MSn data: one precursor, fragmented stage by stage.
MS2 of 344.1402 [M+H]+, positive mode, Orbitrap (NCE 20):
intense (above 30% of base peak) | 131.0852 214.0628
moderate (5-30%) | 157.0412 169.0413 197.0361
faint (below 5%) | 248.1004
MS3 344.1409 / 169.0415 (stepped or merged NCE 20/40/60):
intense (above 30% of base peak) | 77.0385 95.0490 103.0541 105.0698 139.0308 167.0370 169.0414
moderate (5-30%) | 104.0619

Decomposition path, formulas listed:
C20H23ClNO2+, minus C11H13NO gives C9H10ClO+
Formula	C20H22ClNO2
Smiles	Cc1cc(OCC(=O)NC2CCCc3ccccc32)cc(C)c1Cl
